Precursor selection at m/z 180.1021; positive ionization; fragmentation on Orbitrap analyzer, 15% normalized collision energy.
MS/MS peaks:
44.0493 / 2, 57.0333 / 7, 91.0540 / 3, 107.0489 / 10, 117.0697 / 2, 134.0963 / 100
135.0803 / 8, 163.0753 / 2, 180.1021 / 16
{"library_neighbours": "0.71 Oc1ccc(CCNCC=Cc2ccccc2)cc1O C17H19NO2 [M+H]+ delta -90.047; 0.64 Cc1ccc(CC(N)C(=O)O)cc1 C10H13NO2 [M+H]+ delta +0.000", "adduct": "[M+H]+", "candidate_formulas": "C10H13NO2 (+1.1 ppm)", "formula": "C10H13NO2", "smiles": "c1ccccc1C(C)C(N)C(=O)O"}
